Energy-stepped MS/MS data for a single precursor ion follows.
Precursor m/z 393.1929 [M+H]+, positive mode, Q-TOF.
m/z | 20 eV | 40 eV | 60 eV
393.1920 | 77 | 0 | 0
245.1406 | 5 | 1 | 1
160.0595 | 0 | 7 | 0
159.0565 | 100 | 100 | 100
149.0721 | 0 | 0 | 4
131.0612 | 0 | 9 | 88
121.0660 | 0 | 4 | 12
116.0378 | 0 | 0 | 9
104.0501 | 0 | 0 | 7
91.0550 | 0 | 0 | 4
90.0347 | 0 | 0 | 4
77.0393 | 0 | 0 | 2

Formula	C22H24N4O3
Smiles	COc1cccc(CC(=O)N2CCN(C(=O)c3ccc4c(c3)ncn4C)CC2)c1
